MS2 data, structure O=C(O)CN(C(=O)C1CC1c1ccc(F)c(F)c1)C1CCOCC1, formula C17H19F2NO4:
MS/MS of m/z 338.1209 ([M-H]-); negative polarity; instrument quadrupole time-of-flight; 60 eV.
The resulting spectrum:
Strong (>30%) | 93.0144 [C6H2F-] / 113.0203 [C6H3F2-] / 113.0394 [C9H5-] / 151.0357 [C9H5F2-] / 179.0314 [C10H5F2O-]
Medium (5-30%) | 73.0078 [C6H-] / 107.0300 [C7H4F-] / 127.0360 [C7H5F2-] / 133.0453 [C9H6F-] / 137.0200 [C8H3F2-] / 141.0340 [C10H5O-] / 153.0520 [C9H7F2-] / 159.0235 / 165.0506 [C10H7F2-]
Weak (<5%) | 139.0352 [C8H5F2-] / 150.0284 [C9H4F2-] / 171.0470 / 193.0482 [C11H7F2O-]
Collision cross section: 179.8
